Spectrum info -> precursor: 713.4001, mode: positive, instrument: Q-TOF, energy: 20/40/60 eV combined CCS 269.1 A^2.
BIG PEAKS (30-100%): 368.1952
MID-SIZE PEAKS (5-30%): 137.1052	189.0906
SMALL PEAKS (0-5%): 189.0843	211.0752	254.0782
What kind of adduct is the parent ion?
[2M+Na]+
Composition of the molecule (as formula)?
C19H27N3O3
Which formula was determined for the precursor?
C38H54N6NaO6+
Which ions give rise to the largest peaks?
368.1952 C19H27N3NaO3+; 189.0906 C12H13O2+; 137.1052 C6H14N2Na+
double_bond_equivalents:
8
Please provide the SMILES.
COc1ccc2oc(C(C)NC(=O)NC3CCN(C)CC3)c(C)c2c1
